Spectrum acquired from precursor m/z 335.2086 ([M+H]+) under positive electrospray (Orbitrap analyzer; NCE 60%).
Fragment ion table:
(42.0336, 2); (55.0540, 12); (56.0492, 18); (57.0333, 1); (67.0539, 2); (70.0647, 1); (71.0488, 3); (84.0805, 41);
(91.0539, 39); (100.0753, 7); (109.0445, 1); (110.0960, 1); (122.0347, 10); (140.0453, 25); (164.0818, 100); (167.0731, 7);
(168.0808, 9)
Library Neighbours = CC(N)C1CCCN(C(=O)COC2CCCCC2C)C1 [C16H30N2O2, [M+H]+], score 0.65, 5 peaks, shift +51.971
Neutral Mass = 334.2005
Formula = C17H26N4O3
Groups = urea; piperidine; pyrazole
Smiles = O=C(Nc1cc2n(n1)CCCC2)N1CCC(OC2CCOC2)CC1
